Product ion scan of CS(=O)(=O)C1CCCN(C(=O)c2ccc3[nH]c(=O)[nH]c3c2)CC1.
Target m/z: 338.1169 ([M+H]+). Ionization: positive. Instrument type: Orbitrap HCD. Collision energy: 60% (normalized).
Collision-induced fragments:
m/z Intensität Zuordnung
98.097 0.02 C6H12N+
105.045 0.12 C6H5N2+
133.040 0.14 C7H5N2O+
151.051 0.48
161.035 1.00 C8H5N2O2+
